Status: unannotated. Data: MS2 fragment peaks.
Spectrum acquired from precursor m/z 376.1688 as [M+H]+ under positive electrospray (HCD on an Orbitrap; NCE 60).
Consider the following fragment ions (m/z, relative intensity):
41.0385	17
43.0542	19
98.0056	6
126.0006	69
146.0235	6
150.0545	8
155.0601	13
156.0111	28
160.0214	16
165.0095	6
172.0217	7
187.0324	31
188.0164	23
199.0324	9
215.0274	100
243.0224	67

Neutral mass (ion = [M+H]+): 376.1688 - 1.0073 = 375.1615 Da.
42 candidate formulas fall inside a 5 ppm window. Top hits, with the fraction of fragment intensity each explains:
C11H21N9O6 +0.1 ppm, 54%
C19H25N3O3S -0.4 ppm, 99%
C17H27FNO5P +1.2 ppm, 61%
C14H28F2NO6P -1.9 ppm, 57%
C13H28Cl2FN5O2 +3.0 ppm, 55%
Unlike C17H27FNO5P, C19H25N3O3S can explain m/z 126.0006, namely as C5H4NOS+.
Since C19H25N3O3S explains more fragment intensity than any rival, it was chosen (-0.4 ppm, RDBE 9).
Going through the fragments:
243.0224 C12H7N2O2S+, loss of C7H19NO
215.0274 C11H7N2OS+, loss of C8H19NO2
187.0324 C10H7N2S+, loss of C9H19NO3
156.0111 C6H6NO2S+, loss of C13H20N2O
126.0006 C5H4NOS+, loss of C14H22N2O2
Substructures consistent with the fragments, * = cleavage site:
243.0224 *Cc1ncsc1C(=O)Nc1ccc(C(*)=O)cc1
215.0274 *Cc1ncsc1C(=O)Nc1ccc(*)cc1
156.0111 *C(=O)c1scnc1COC
126.0006 *c1scnc1COC
Candidate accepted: c1nc(COC)c(C(=O)Nc2ccc(C(=O)N(CCC)CCC)cc2)s1, C19H25N3O3S.
